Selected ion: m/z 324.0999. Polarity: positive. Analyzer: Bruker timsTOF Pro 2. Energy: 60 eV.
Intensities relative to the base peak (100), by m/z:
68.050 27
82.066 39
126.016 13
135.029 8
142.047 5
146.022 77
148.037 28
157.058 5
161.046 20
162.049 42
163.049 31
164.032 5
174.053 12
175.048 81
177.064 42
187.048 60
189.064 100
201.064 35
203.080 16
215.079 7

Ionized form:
[M+H]+
Give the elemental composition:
C12H16F3N3O2S
What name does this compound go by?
1-methanesulfonyl-4-[5-(trifluoromethyl)pyridin-2-yl]-1,4-diazepane
Which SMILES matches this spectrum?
CS(=O)(=O)N1CCCN(c2ccc(C(F)(F)F)cn2)CC1
